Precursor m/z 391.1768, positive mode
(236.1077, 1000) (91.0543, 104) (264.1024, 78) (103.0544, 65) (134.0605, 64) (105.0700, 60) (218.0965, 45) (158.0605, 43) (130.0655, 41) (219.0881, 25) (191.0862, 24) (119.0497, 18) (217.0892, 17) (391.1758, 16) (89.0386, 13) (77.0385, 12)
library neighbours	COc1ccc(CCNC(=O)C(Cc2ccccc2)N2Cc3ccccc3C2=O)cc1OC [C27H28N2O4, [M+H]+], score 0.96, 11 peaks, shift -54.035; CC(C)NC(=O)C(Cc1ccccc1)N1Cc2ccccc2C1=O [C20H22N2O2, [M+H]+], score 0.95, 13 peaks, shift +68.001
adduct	[M+H]+
formula	C22H22N4O3
fragments	264.1024 C17H14NO2+; 236.1077 C16H14NO+; 91.0543 C7H7+
diagnostic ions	91.0543 = benzyl/tropylium
rdbe	14
groups	amide, lactam, benzene ring
smiles	Cc1noc(C(C)NC(=O)C(Cc2ccccc2)N2Cc3ccccc3C2=O)n1
name	(2R)-N-[1-(3-methyl-1,2,4-oxadiazol-5-yl)ethyl]-2-(1-oxo-2,3-dihydro-1H-isoindol-2-yl)-3-phenylpropanamide
instrument	Bruker timsTOF Pro 2
collision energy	stepped 20/40/60 eV
ccs	190.8
